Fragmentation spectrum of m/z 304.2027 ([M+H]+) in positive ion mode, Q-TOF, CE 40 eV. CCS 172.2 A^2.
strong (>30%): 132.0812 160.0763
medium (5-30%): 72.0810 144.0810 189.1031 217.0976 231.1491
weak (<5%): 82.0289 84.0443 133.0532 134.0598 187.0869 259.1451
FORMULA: C17H25N3O2
PRECURSOR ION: C17H26N3O2+
SMILES: CC(C)N1CCC(Nc2ccccc2CC(=O)N(C)C)C1=O
